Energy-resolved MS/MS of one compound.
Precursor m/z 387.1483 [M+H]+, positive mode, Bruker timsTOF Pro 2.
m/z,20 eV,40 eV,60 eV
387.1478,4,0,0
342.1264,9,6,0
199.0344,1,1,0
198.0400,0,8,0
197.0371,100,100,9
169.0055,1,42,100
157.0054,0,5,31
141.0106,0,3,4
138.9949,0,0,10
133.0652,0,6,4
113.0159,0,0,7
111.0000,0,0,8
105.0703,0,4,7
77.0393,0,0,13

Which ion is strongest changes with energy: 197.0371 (C10H10ClO2+) at the low end, 169.0055 (C8H6ClO2+) at the high end.
1. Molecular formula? C21H23ClN2O3
2. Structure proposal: CC1CC(C(N)=O)c2ccccc2N1Cc1cc(Cl)c2c(c1)OCCCO2
